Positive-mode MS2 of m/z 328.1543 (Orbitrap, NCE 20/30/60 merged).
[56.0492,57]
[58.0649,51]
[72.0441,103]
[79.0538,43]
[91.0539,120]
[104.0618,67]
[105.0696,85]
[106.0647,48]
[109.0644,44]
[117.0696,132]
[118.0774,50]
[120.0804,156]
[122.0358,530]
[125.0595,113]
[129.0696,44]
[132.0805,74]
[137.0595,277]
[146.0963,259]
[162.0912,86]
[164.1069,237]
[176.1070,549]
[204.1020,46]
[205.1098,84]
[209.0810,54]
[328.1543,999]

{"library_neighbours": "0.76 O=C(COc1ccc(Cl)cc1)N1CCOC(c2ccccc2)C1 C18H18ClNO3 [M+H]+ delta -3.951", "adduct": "[M+H]+", "candidate_formulas": "C19H21NO4 (-0.1 ppm), C14H22ClN5O2 (+2.5 ppm), C12H18F5N5 (-3.7 ppm), C20H17N5 (-4.2 ppm), C12H18FN7O3 (+4.6 ppm); 20 CHNOPSFCl formulas within 5 ppm", "formula": "C19H21NO4", "smiles": "c1ccccc1C1CN(C(=O)COc2ccccc2OC)CCO1"}
